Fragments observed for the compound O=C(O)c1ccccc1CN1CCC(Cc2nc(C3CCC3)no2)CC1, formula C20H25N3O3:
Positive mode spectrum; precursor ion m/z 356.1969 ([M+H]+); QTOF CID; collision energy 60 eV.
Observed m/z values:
(77.0394 : 34) = C6H5+, (79.0550 : 32) = C6H7+, (82.0659 : 19) = C5H8N+, (91.0549 : 12) = C7H7+, (107.0497 : 11) = C7H7O+, (133.0288 : 10) = C8H5O2+, (135.0444 : 100) = C8H7O2+, (146.0605 : 16) = C9H8NO+.
